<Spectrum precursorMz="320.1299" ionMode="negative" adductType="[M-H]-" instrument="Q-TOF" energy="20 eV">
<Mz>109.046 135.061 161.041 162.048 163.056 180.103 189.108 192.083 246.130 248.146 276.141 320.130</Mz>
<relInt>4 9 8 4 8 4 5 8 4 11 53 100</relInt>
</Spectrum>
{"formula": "C17H20FNO4", "fragments": "276.141 C16H19FNO2-, 248.146 C15H19FNO-, 246.130 C15H17FNO-, 192.083 C11H11FNO-, 163.056 C10H8FO-, 161.041 C10H6FO-, 135.061 C9H8F-, 109.046 C7H6F-", "rdbe": "8", "groups": "carboxylic acid; amide; benzene ring; aryl fluoride", "smiles": "OC(=O)CN(C(=O)C1CC1c1cccc(F)c1)C1CCOCC1"}
